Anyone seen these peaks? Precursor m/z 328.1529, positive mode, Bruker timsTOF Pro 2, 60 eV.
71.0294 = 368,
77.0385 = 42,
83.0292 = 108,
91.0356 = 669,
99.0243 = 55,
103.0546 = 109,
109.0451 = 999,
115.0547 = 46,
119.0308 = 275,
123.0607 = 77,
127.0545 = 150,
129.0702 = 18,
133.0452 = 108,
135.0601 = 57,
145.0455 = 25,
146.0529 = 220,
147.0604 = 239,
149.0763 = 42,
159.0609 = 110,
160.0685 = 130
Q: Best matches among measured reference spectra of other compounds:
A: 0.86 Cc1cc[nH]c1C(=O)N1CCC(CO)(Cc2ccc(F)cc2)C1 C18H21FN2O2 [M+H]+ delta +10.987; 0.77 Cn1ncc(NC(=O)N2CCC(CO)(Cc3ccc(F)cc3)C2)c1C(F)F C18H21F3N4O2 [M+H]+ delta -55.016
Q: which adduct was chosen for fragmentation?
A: [M+H]+
Q: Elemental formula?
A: C17H20F3NO2
Q: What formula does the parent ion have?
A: C17H21F3NO2+
Q: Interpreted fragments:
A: 147.0604 C10H8F+, 119.0308 C5H5F2O+, 109.0451 C7H6F+, 91.0356 C4H5F2+, 71.0294 C4H4F+
Q: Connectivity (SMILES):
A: O=C(NCC1(c2cccc(F)c2)CCOCC1)C1CC1C(F)F
